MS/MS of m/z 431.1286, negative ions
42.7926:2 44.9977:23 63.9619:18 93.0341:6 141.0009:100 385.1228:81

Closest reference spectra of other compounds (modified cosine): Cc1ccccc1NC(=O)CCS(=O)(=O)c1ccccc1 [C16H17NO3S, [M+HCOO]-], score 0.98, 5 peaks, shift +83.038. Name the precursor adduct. [M+HCOO]-. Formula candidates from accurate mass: C13H22N8O2S2 (-0.8 ppm), C20H22N2O4S (+1.0 ppm), C14H28Cl2N4O2S (-1.6 ppm), C15H23ClN6O2S (+3.2 ppm); 69 CHNOPSFCl formulas within 5 ppm. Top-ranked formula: C20H22N2O4S. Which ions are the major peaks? 385.1228 C20H21N2O4S-; 141.0009 C6H5O2S-; 63.9619 O2S-. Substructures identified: amide, sulfone, benzene ring. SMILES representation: CN(C)C(=O)c1cccc(C(=O)NC2CC(S(=O)(=O)c3ccccc3)C2)c1. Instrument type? Orbitrap ID-X. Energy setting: stepped or merged NCE 15/20/60.
